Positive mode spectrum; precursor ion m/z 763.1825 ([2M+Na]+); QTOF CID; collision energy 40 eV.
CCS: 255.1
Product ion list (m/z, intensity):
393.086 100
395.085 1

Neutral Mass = 370.0963
Formula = C17H17F3N2O2S
